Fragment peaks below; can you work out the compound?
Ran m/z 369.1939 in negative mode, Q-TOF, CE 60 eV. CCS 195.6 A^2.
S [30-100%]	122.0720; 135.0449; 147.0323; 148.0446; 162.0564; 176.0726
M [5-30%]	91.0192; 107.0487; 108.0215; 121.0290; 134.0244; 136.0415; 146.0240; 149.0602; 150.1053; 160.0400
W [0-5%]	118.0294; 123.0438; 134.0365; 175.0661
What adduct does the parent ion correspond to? [M-H]-. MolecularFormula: C20H26N4O3. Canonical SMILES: COc1cc(CN(C(=O)Nc2cc(C3CCC3)nn2C)C2CC2)ccc1O.
